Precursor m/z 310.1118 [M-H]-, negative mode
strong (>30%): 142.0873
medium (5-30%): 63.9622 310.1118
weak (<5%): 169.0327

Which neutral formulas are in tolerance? C15H21NO4S (-0.2 ppm), C8H21N7O2S2 (-2.4 ppm), C14H19FN3O2P (-2.6 ppm); 19 CHNOPSFCl formulas within 5 ppm
Composition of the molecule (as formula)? C15H21NO4S
Putative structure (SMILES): O=S(=O)(Cc1cccc(C)c1)N1CCCC1(CC)C(=O)O
MS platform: Orbitrap ID-X, MSn scans merged into one pseudo-MS2
CE: merged NCE 20/30/40/60
